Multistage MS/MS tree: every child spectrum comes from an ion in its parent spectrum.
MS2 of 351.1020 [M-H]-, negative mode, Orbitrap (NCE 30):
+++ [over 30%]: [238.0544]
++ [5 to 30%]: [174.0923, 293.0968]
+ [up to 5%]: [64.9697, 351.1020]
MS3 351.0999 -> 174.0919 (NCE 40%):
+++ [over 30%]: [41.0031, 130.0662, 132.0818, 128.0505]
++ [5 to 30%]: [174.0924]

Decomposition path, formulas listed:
C16H19N2O5S- -(C5H7NO4S)-> C11H12NO-
Neutral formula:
C16H20N2O5S
Structure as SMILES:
C=CCN(CC(=O)O)S(=O)(=O)c1ccc2c(c1)CCCN2C(C)=O
